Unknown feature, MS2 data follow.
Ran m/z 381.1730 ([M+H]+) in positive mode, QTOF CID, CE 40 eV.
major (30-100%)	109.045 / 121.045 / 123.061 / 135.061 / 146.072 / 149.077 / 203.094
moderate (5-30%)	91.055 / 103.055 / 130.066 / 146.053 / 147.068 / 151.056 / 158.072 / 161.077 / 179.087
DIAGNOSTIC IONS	109.045 = fluorobenzyl
FORMULA	C21H21FN4O2
RDBE	13
GROUPS	amide, benzene ring, aryl fluoride
SMILES	O=C(Cn1cc(-c2ccccc2)nn1)NC1(c2ccc(F)cc2)CCOCC1
